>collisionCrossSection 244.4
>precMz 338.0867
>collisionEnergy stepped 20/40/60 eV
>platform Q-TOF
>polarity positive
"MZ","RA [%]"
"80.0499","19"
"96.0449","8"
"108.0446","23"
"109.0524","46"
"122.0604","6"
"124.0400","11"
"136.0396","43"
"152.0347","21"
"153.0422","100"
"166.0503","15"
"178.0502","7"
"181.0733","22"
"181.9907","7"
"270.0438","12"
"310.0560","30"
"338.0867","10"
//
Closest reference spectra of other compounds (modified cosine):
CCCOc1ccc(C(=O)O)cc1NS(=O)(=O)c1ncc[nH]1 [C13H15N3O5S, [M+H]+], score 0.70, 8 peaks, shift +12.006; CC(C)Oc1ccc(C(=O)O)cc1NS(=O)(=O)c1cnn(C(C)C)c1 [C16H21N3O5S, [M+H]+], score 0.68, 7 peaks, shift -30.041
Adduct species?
[M+H]+
Which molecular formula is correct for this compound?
C13H17F2NO5S
Main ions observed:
310.0560 C11H14F2NO5S+; 181.0733 C9H11NO3+; 153.0422 C7H7NO3+; 152.0347 C7H6NO3+; 136.0396 C7H6NO2+; 109.0524 C6H7NO+; 108.0446 C6H6NO+; 80.0499 C5H6N+
Output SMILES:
CCOC(=O)c1ccc(NS(=O)(=O)CCC(C)(F)F)c(O)c1
